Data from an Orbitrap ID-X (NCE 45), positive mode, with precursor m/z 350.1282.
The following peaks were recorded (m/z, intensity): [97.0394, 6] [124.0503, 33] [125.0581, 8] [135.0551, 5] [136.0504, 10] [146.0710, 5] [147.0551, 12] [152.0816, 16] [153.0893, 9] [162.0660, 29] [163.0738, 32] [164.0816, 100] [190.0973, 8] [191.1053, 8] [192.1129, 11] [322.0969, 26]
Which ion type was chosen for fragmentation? [M+H]+
What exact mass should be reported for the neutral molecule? 349.1209
Assign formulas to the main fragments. 164.0816 C8H10N3O+, 163.0738 C8H9N3O+, 124.0503 C5H6N3O+
What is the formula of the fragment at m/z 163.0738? C8H9N3O+
Precursor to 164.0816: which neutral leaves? C7H10N2O2S
Best-fit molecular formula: C15H19N5O3S
What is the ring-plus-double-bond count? 9
Top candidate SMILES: CCOc1nccnc1N1CCC(NS(=O)(=O)c2cccnc2)C1
Name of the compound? N-[1-(3-ETHOXYPYRAZIN-2-YL)PYRROLIDIN-3-YL]PYRIDINE-3-SULFONAMIDE
